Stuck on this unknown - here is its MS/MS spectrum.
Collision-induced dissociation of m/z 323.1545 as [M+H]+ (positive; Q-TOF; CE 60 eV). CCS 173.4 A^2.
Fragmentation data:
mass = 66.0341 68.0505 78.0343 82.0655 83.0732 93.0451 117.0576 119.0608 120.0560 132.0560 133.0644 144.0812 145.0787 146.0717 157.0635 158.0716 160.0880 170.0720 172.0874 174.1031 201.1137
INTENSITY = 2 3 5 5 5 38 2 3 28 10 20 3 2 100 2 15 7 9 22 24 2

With [M+H]+ as the ion type, we get M = 323.1545 - 1.0073 = 322.1472.
Within 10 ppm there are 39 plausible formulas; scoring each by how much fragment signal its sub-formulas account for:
C15H22N4O2S +2.7 ppm, 100%
C20H19FN2O -2.8 ppm, 100%
C17H20F2N2O2 -6.4 ppm, 100%
The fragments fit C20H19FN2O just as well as C15H22N4O2S, but the true formula is C15H22N4O2S (+2.7 ppm, RDBE 7).
Top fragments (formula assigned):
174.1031 C10H12N3+, loss of C5H11NO2S
172.0874 C10H10N3+, loss of C5H13NO2S
158.0716 C9H8N3+, loss of C6H15NO2S
146.0717 C8H8N3+, loss of C7H15NO2S
120.0560 C6H6N3+, loss of C9H17NO2S
Fragment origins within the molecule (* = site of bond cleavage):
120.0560 *c1nnc2ccccn12
ID: CCCCS(=O)(=O)N1CCCC(c2nnc3ccccn23)C1  FORMULA: C15H22N4O2S
